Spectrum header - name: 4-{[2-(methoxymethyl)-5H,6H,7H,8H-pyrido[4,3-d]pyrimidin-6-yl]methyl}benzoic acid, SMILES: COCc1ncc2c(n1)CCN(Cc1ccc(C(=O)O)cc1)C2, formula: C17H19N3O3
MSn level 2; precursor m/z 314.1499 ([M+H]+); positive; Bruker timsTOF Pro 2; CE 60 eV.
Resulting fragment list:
TALL | 107.051	120.066
MEDIUM | 151.086 [C8H11N2O+]	156.137	129.020 [C8H3NO+]
